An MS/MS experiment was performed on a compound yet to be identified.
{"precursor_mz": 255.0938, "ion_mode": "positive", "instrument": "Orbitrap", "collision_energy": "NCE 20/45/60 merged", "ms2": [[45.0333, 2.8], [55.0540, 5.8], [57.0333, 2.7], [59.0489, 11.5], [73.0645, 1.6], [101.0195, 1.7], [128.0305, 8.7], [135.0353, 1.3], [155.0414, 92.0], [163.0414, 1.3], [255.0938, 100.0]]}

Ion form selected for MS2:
[M+H]+
Which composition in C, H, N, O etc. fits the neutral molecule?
C12H12F2N2O2
Output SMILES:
C(C)(C)C(C(=O)O)n1cnc2cc(F)c(F)cc21
